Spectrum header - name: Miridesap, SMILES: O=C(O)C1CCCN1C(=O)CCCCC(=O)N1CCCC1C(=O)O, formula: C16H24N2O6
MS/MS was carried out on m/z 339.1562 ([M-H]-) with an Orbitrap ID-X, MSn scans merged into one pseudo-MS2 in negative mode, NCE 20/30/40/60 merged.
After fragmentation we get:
41.998:7 <CNO->
81.034:12 <C5H5O->
83.050:18 <C5H7O->
114.056:100 <C5H8NO2->
120.045:6 <C7H6NO->
148.077:3 <C9H10NO->
152.071:2 <C8H10NO2->
162.092:23 <C10H12NO->
180.103:35 <C10H14NO2->
224.092:12 <C11H14NO4->
339.155:95 <C16H23N2O6->
